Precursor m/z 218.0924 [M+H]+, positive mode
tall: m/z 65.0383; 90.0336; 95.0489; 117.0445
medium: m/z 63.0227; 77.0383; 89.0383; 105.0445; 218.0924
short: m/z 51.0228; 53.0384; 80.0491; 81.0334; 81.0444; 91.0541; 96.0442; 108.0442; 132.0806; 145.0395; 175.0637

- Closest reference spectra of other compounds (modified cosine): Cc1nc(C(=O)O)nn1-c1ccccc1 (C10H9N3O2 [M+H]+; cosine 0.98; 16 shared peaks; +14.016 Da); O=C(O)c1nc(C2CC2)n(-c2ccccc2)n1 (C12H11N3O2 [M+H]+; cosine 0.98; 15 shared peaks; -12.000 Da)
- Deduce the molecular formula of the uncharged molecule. C11H11N3O2
- What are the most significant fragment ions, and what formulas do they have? 77.0383 C6H5+
- IHD? 8
- Putative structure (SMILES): CCc1nc(C(=O)O)nn1-c1ccccc1
- What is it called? 5-ethyl-1-phenyl-1H-1,2,4-triazole-3-carboxylic acid
- Instrument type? Orbitrap ID-X
- Which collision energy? NCE 60
